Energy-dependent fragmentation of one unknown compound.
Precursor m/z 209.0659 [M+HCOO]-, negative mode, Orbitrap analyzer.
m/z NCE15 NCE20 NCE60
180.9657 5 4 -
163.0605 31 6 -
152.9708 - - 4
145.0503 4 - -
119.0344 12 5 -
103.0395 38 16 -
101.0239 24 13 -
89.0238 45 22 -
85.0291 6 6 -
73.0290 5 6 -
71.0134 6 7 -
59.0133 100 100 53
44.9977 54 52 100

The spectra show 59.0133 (C2H3O2-) as the strongest signal at low energy, with 44.9977 (CHO2-) taking its place at high energy.
Fragments: 163.0605 C6H11O5-; 119.0344 C4H7O4-; 103.0395 C4H7O3-; 101.0239 C4H5O3-; 89.0238 C3H5O3-; 59.0133 C2H3O2-; 44.9977 CHO2-
Formula: C6H12O5
Name: alpha-L-Rhamnose
Smiles: CC1OC(O)C(O)C(O)C1O
Reported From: Dipsacus azureus
